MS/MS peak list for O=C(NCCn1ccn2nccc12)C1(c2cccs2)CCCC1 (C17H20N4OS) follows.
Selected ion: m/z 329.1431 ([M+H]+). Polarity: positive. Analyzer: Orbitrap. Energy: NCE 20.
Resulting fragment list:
strong (>30%): 222.095 329.143
medium (5-30%): 108.056 151.058 151.098
